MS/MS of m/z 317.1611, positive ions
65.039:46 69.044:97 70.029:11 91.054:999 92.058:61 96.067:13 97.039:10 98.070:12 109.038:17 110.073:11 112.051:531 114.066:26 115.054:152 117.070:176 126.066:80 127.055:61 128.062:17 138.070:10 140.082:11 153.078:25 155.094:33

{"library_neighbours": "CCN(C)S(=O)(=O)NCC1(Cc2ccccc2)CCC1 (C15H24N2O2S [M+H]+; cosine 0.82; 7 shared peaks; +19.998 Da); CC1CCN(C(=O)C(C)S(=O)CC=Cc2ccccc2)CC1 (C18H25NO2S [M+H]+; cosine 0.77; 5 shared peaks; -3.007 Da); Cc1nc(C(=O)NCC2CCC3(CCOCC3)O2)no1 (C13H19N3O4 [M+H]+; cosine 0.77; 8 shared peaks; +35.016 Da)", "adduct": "[M+H]+", "formula": "C16H20N4O3", "fragments": "126.066 C5H8N3O+; 117.070 C9H9+; 115.054 C9H7+; 112.051 C4H6N3O+; 91.054 C7H7+", "name": "7-(2-hydroxy-4-phenylbutanoyl)-2-methyl-2H,3H,5H,6H,7H,8H-[1,2,4]triazolo[4,3-a]pyrazin-3-one", "smiles": "Cn1nc2n(c1=O)CCN(C(=O)C(O)CCc1ccccc1)C2", "instrument": "Bruker timsTOF Pro 2", "collision_energy": "60 eV", "ccs": "164.1"}
